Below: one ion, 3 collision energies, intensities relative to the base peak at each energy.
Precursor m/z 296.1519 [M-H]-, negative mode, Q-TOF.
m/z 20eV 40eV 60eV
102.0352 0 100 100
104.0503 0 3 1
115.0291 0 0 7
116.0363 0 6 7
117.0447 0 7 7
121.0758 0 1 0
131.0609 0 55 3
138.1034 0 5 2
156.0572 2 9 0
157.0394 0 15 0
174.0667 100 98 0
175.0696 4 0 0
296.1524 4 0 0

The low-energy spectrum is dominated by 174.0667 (C9H8N3O-), the high-energy spectrum by 102.0352 (C7H4N-).
- Which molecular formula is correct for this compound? C16H19N5O
- Deduced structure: CC(C)C(NC(=O)CNc1ccc(C#N)cc1)c1ncc[nH]1
